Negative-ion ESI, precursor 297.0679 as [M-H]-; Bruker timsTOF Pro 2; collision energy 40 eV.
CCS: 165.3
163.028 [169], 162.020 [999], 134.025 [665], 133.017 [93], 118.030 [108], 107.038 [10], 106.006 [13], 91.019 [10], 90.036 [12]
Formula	C16H11FN2O3
Precursor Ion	C16H10FN2O3-
Fragments	163.028 C8H5NO3-; 162.020 C8H4NO3-; 134.025 C7H4NO2-; 133.017 C7H3NO2-
Smiles	N#Cc1cc(COc2cccc3c2NC(=O)CO3)ccc1F
